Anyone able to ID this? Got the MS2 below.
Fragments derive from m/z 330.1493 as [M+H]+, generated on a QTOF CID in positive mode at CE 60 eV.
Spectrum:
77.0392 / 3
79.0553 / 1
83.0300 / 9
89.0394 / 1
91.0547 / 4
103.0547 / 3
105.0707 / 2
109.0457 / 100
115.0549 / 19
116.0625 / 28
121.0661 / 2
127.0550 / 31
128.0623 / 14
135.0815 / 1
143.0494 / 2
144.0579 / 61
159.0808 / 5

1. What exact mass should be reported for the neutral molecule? 329.1427
2. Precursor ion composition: C19H21FNO3+
3. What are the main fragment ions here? 159.0808 C11H11O+; 128.0623 C10H8+; 116.0625 C9H8+; 109.0457 C7H6F+; 91.0547 C7H7+
4. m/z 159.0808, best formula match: C11H11O+
5. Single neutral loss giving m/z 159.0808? C8H10FNO2
6. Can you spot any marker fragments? 109.0457 = fluorobenzyl; 91.0547 = benzyl/tropylium
7. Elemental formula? C19H20FNO3
8. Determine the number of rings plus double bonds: 10
9. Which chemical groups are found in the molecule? amide, alcohol, methoxy, benzene ring, pyrrolidine, aryl fluoride
10. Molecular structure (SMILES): COc1cccc(C2CC(O)CN2C(=O)Cc2cccc(F)c2)c1
